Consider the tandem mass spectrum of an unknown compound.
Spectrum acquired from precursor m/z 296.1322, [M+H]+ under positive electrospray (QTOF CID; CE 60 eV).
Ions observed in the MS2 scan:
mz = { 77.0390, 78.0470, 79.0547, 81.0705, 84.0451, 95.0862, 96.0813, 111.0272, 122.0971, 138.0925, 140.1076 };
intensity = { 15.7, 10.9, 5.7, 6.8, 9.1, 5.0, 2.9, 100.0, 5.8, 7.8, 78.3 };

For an [M+H]+ ion, the uncharged species has mass 296.1322 - 1.0073 = 295.1249 Da.
Taking C15H21NO3S from the 21 candidates at 10 ppm (+2.4 ppm error, RDBE 6).
Fragment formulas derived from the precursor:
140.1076 C8H14NO+, loss of C7H8O2S
138.0925 C8H12NO+, loss of C7H10O2S
111.0272 C6H7S+, loss of C9H15NO3
84.0451 C4H6NO+, loss of C11H16O2S
81.0705 C6H9+, loss of C9H13NO3S
78.0470 C6H6+, loss of C9H16NO3S
77.0390 C6H5+, loss of C9H17NO3S
Result: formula C15H21NO3S, SMILES Cc1ccc(CC(=O)N2CCCCC2CCC(=O)O)s1
